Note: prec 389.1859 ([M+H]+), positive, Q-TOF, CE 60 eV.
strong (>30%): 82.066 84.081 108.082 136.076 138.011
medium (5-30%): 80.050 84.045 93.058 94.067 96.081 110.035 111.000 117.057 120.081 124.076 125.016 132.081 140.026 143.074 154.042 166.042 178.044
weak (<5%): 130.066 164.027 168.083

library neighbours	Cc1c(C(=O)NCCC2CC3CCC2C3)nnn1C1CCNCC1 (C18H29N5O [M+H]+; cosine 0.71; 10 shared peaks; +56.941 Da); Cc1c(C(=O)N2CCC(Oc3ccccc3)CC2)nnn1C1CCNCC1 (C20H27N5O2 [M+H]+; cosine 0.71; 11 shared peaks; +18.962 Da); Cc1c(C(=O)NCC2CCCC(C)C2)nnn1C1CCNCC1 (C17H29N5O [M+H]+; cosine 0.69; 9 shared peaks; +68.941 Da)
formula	C19H25ClN6O
diagnostic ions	84.081 = tetrahydropyridinium (piperidine type)
groups	amide; secondary amine; aniline nitrogen; benzene ring; piperidine; piperazine; aryl chloride
smiles	Cc1c(C(=O)N2CCN(c3ccc(Cl)cc3)CC2)nnn1C1CCNCC1
name	1-(4-chlorophenyl)-4-[5-methyl-1-(piperidin-4-yl)-1H-1,2,3-triazole-4-carbonyl]piperazine
